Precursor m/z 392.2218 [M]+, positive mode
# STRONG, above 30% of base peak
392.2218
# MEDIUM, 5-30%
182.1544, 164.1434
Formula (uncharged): C25H30NO3+. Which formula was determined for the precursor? C25H30NO3+. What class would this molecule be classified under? Benzene and substituted derivatives / Diphenylmethanes. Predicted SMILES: O=C(OC1CC2CCC(C1)[N+]21CCCC1)C(O)(c1ccccc1)c1ccccc1. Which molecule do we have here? Trospium. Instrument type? Orbitrap ID-X. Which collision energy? NCE 20%.
